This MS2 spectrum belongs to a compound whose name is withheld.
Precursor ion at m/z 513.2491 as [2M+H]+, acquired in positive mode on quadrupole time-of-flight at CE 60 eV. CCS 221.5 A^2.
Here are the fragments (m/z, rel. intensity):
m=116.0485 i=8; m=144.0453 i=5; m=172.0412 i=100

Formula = C15H16N2O2
Smiles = O=C(c1cccc2ccc(O)nc12)N1CCCCC1
